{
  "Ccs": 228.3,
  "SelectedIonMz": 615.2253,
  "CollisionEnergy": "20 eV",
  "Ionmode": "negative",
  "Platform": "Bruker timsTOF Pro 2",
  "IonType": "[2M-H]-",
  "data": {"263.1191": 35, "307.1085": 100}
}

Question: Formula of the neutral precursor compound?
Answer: C18H16N2O3
Question: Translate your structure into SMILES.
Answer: O=C(O)Cc1cccc(NC(=O)Cc2c[nH]c3ccccc23)c1
Question: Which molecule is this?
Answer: 2-{3-[2-(1H-indol-3-yl)acetamido]phenyl}acetic acid
